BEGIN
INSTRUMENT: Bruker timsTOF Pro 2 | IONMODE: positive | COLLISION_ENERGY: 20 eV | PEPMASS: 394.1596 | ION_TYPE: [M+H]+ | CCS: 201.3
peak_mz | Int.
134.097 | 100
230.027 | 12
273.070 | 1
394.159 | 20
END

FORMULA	C22H23N3O2S
FRAGMENTS	230.027 C12H8NO2S+; 134.097 C9H12N+
SMILES	CN(Cc1ccccc1N(C)C)C(=O)c1cnc(-c2ccc3c(c2)CCO3)s1
